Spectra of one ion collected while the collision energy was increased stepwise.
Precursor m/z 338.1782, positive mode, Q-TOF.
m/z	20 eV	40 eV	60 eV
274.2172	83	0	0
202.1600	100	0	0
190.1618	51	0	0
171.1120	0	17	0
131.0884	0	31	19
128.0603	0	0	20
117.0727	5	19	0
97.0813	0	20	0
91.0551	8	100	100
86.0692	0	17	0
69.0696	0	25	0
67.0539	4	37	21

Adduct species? [M+H]+
Determine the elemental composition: C18H27NO3S
What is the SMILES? O=S(=O)(NCC1CCC(c2ccccc2)CC1)C1CCOCC1
